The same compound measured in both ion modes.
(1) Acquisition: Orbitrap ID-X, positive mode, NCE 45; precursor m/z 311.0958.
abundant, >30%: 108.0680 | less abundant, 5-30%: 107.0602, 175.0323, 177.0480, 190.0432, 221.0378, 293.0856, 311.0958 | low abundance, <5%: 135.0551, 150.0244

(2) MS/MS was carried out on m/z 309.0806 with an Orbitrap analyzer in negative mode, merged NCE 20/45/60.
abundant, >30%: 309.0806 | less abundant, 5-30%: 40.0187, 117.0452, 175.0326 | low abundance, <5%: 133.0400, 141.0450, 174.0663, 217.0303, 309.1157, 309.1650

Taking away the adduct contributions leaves 310.0885 from 311.0958 as [M+H]+; 310.0879 from 309.0806 as [M-H]-.
1. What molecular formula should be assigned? C16H14N4OS
2. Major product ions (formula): from the [M+H]+ precursor, 293.0856 C16H13N4S+, 190.0432 C9H8N3S+, 177.0480 C9H9N2S+, 175.0323 C9H7N2S+, 108.0680 C6H8N2+
3. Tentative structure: O=C(NCc1ccncc1)c1csc(Nc2ccccc2)n1
